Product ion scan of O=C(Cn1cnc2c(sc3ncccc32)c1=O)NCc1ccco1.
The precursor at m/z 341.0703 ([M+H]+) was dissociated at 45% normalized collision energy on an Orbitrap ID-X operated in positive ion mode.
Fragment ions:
strong (>30%): 81.0334 204.0227 216.0228
medium (5-30%): 53.0386 186.0121 188.0277 217.0306 244.0176 261.0440 341.0701
weak (<5%): 234.0334 273.0442
